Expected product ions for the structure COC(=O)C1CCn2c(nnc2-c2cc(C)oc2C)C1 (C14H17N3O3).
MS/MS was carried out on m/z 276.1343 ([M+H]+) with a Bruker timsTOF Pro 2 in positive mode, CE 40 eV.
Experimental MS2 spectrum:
30-100%: 216.114; 276.135; 174.103; 173.095 | 5-30%: 188.119; 122.062; 95.050; 172.088; 234.124; 95.061; 176.083; 134.072; 232.109; 198.104; 233.116; 177.090
CCS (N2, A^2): 163.6
